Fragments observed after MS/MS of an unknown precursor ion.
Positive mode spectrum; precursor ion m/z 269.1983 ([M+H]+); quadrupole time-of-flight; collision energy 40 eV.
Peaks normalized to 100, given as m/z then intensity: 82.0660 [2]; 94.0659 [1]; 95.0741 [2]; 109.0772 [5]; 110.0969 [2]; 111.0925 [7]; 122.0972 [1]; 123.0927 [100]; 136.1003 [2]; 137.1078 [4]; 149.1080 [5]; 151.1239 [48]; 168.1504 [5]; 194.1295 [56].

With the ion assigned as [M+H]+, the free molecule has mass 269.1983 - 1.0073 = 268.1910.
We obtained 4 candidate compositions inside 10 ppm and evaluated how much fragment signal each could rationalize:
C10H25FN4O3 -0.2 ppm, 1%
C13H24N4O2 +4.1 ppm, 100%
C8H25ClN8 +7.3 ppm, 0%
C8H22F2N8 -9.4 ppm, 23%
For C13H24N4O2, m/z 168.1504 corresponds to C9H18N3+; C8H22F2N8 offers no such fragment.
The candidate C13H24N4O2 wins on explained fragment intensity; error +4.1 ppm, RDBE 4.
My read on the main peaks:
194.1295 C10H16N3O+, loss of C3H9NO
168.1504 C9H18N3+, loss of C4H7NO2
151.1239 C9H15N2+, loss of C4H10N2O2
149.1080 C9H13N2+, loss of C4H12N2O2
137.1078 C8H13N2+, loss of C5H12N2O2
123.0927 C7H11N2+, loss of C6H14N2O2
111.0925 C6H11N2+, loss of C7H14N2O2
109.0772 C6H9N2+, loss of C7H16N2O2
Fragment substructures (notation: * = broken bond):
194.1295 *C(=O)NCCCc1c(C)nn(C)c1C
168.1504 *NCCCc1c(C)nn(C)c1C
151.1239 *CCCc1c(C)nn(C)c1C
149.1080 *CCCc1c(C)nn(C)c1C
Formula C13H24N4O2 - structure Cc1nn(C)c(C)c1CCCNC(=O)NCC(C)O.
